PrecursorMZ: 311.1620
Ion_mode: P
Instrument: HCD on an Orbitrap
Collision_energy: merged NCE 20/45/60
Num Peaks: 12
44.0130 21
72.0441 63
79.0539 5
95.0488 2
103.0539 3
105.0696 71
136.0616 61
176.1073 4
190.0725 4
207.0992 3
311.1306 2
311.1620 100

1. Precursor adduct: [M+H]+
2. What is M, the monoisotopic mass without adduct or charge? 310.1542
3. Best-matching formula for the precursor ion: C16H19N6O+
4. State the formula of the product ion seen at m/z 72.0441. C3H6NO+
5. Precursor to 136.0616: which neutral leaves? C11H13NO
6. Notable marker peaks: 136.0616 = protonated adenine
7. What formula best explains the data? C16H18N6O
8. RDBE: 11
9. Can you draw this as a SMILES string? CC(NC(=O)CCn1cnc2c(N)ncnc21)c1ccccc1
